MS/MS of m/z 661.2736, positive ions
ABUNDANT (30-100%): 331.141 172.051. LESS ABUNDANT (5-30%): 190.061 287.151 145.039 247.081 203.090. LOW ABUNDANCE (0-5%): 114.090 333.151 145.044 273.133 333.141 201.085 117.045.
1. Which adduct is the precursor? [2M+H]+
2. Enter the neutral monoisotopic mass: 330.1328
3. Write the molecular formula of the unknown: C16H18N4O4
4. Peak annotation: 287.151 C15H19N4O2+, 172.051 C9H6N3O+, 114.090 C6H12NO+
5. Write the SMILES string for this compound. O=C(O)CN(C(=O)c1ccc(-n2cncn2)cc1)C1CCOCC1
6. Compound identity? 2-[N-(oxan-4-yl)-1-[4-(1H-1,2,4-triazol-1-yl)phenyl]formamido]acetic acid
7. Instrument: Bruker timsTOF Pro 2
8. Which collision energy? 60 eV
9. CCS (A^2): 250.9
